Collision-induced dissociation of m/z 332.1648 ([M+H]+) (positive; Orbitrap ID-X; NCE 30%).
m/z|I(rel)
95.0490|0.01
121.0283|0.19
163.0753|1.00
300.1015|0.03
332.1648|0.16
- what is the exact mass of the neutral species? 331.1572
- Formula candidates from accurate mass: C22H21NO2 (+0.9 ppm), C10H25N3O9 (-4.7 ppm), C17H21F4NO (+4.8 ppm); 22 CHNOPSFCl formulas within 5 ppm
- Provide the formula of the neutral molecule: C22H21NO2
- Assign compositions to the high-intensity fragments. 163.0753 C10H11O2+, 121.0283 C7H5O2+
- Structure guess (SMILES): CCCOc1ccc(C(=O)Nc2ccc3c4c(cccc24)CC3)cc1
